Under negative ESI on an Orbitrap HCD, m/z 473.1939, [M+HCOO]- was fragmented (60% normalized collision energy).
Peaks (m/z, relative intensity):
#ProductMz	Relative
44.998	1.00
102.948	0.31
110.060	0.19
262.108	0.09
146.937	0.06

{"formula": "C24H24N6O2", "smiles": "Cc1ccc(CNC(=O)CCc2nnc3c4cc(-c5ccc(C)c(C)c5)nn4ccn23)o1"}
